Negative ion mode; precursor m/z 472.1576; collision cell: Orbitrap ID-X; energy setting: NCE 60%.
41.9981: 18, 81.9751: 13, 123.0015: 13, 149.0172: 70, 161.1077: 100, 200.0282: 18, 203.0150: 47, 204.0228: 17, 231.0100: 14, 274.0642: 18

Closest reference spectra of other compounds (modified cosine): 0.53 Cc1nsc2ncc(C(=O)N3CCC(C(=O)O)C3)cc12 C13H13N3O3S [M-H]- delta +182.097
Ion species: [M+Cl]-
Molecular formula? C23H27N5O2S
Class-specific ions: 41.9981 = cyanate
Identify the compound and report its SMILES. CCCC(NC(=O)c1cnc2snc(C)c2c1)C(=O)Nc1cccc(N2CCCC2)c1
